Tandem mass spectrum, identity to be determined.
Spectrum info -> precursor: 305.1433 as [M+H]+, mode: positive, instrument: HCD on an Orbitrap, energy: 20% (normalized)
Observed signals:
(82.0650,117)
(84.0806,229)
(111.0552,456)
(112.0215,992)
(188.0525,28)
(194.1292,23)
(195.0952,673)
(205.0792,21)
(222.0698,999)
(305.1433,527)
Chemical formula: C15H20N4OS
Elucidated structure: Cc1cnc(OC2CCN(Cc3scnc3C)CC2)nc1
